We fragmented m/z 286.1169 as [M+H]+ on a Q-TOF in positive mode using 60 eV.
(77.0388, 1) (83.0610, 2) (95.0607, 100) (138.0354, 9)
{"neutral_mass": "285.1089", "candidate_formulas": "C13H14F3N3O (+2.5 ppm), C12H25Cl2NS (+4.0 ppm), C9H21FN3O2PS (+7.1 ppm); 29 CHNOPSFCl formulas within 10 ppm", "formula": "C13H14F3N3O", "fragments": "138.0354 C7H5FNO+; 95.0607 C5H7N2+", "groups": "aniline nitrogen, benzene ring, imidazole, aryl fluoride", "smiles": "Cn1ccnc1CNc1ccc(F)cc1OCC(F)F"}
